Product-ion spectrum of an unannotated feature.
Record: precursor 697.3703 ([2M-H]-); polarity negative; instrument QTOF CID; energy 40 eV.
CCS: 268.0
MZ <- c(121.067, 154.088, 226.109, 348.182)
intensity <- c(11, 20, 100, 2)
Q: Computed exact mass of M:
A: 349.1889
Q: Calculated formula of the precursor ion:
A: C38H53N2O10-
Q: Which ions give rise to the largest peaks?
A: 226.109 C11H16NO4-, 154.088 C8H12NO2-, 121.067 C8H9O-
Q: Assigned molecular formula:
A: C19H27NO5
Q: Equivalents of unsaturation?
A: 7
Q: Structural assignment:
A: C(CC(=O)O)N(C(=O)CCOc1cc(C)ccc1C)C1CCOCC1
